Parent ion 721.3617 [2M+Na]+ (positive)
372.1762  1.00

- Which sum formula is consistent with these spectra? C20H25F2NO2
- Which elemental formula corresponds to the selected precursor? C40H50F4N2NaO4+
- Which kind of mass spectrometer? Bruker timsTOF Pro 2
- Which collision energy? 60 eV
- Collision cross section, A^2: 275.6
